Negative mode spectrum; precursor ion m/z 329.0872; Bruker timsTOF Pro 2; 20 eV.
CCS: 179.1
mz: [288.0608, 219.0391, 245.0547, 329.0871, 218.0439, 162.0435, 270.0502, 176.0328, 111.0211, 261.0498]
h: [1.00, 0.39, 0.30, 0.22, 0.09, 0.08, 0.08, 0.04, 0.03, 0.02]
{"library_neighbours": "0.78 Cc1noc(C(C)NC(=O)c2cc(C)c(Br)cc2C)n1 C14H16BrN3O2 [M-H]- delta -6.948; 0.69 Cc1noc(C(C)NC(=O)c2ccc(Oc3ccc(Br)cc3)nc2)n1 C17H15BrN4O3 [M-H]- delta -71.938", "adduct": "[M-H]-", "neutral_mass": "330.0940", "candidate_formulas": "C9H19ClN4O7 (+0.8 ppm), C13H13F3N4O3 (+1.5 ppm), C18H16ClFN2O (+2.9 ppm), C10H15ClN8O3 (-3.3 ppm), C17H16FN2O2P (+3.4 ppm); 76 CHNOPSFCl formulas within 10 ppm", "formula": "C13H13F3N4O3", "groups": "amide, pyridine, trifluoromethyl", "smiles": "Cc1noc(C(C)NC(=O)c2ccc(OCC(F)(F)F)nc2)n1", "name": "N-[1-(3-methyl-1,2,4-oxadiazol-5-yl)ethyl]-6-(2,2,2-trifluoroethoxy)pyridine-3-carboxamide"}
